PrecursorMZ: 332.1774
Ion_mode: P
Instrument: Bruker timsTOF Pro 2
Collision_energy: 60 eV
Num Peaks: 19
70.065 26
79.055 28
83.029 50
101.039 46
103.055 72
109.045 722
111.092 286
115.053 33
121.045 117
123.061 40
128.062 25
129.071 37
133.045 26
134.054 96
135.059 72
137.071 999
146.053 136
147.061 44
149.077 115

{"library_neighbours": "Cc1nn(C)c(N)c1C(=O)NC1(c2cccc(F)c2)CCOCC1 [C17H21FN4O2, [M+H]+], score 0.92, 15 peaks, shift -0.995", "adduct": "[M+H]+", "formula": "C18H22FN3O2", "diagnostic_ions": "109.045 = fluorobenzyl", "smiles": "Cc1nn(C)c(C)c1C(=O)NC1(c2cccc(F)c2)CCOCC1"}
